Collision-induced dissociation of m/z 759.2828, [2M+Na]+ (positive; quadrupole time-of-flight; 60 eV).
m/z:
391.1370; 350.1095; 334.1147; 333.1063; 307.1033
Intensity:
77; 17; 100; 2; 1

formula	C17H19F3N4O2
smiles	Cc1nonc1CNC(=O)N1CCC(C)(c2ccc(C(F)(F)F)cc2)C1
